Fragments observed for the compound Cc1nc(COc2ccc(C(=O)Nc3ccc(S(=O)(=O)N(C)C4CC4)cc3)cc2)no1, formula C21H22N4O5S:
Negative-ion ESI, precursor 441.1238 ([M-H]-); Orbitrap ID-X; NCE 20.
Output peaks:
Product m/z: 83.025; 343.076; 344.083; 345.091; 441.124
Height: 3.9; 9.4; 84.0; 8.2; 100.0
ann: C3H3N2O-; C17H15N2O4S-; C17H16N2O4S-; C17H17N2O4S-; C21H21N4O5S-
